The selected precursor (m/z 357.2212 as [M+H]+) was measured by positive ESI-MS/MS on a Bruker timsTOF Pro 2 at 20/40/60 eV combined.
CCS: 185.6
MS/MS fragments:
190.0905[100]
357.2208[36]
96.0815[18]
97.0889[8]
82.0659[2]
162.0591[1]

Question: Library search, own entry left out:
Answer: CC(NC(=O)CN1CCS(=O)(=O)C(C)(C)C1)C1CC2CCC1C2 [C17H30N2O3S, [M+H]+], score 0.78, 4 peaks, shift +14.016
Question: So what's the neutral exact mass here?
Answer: 356.2134
Question: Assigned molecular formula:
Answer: C18H32N2O3S
Question: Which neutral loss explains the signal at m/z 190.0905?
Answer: C10H17NO
Question: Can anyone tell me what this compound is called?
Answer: 2-cyclopentyl-1-[(2S)-1-[2-(ethanesulfonyl)ethyl]pyrrolidine-2-carbonyl]pyrrolidine
Question: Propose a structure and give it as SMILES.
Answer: CCS(=O)(=O)CCN1CCCC1C(=O)N1CCCC1C1CCCC1
